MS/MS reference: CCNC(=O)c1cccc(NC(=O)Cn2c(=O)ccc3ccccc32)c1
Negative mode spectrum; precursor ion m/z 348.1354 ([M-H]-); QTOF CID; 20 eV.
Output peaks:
118.0300 6
144.0458 5
158.0610 10
163.0876 12
184.0403 9
189.0670 100
348.1361 80
